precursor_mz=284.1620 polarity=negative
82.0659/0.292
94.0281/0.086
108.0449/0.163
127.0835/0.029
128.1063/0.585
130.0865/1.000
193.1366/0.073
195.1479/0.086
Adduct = [M-H]-
Candidate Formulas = C13H23N3O4 (+1.5 ppm), C8H24ClN7O2 (+4.5 ppm), C14H24FN3S (+6.2 ppm), C13H24ClN5 (-9.6 ppm); 12 CHNOPSFCl formulas within 10 ppm
Formula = C13H23N3O4
Rdbe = 4
Groups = carboxylic acid; amide; urea; piperidine
Smiles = CC(C)CC(NC(=O)C1CCCN(C(N)=O)C1)C(=O)O
Instrument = Bruker timsTOF Pro 2
Collision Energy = 60 eV
Ccs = 169.7
